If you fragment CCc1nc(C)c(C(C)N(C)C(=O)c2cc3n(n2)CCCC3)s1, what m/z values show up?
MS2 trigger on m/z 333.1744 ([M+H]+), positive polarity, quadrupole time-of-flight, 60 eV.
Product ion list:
149.0719[100] [C8H9N2O+] | 113.0300[14] [C5H7NS+] | 128.0536[13] [C6H10NS+] | 77.0395[4] | 154.0691[3] [C8H12NS+] | 91.0549[3] | 79.0188[2]
Collision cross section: 186.7
